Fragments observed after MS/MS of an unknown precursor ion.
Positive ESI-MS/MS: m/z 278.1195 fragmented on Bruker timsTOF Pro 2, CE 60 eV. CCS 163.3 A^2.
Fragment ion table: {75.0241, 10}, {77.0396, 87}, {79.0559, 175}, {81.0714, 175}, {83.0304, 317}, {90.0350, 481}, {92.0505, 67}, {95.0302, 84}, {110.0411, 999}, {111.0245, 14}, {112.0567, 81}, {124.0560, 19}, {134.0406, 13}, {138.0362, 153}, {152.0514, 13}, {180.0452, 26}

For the [M+H-H2O]+ case the neutral comes to 278.1195 + 17.0033 = 295.1228 Da.
26 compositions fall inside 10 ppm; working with C15H18FNO4 (+2.7 ppm; RDBE 7).
How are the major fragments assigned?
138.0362 C7H5FNO+, loss of C8H12O2
112.0567 C6H7FN+, loss of C9H10O3
110.0411 C6H5FN+, loss of C9H12O3
95.0302 C6H4F+, loss of C9H13NO3
81.0714 C6H9+, loss of C9H8FNO3
Formula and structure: C15H18FNO4; CC(=O)Nc1cc(C(=O)OCC2(O)CCCC2)ccc1F
